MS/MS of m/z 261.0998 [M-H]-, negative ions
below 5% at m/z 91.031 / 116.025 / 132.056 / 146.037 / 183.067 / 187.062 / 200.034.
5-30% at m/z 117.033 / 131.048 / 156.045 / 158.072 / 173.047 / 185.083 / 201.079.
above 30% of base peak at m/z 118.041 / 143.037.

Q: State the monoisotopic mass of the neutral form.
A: 262.1066
Q: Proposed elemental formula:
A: C12H14N4O3
Q: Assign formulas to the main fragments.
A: 201.079 C10H9N4O-, 187.062 C9H7N4O-, 185.083 C10H9N4-, 173.047 C8H5N4O-, 143.037 C7H3N4-, 118.041 C6H4N3-
Q: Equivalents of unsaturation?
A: 8
Q: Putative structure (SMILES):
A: CCC(NC(=O)c1ccnc2[nH]cnc12)C(=O)OC
Q: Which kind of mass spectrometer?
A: Bruker timsTOF Pro 2
Q: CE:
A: 40 eV
Q: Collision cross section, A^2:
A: 160.7
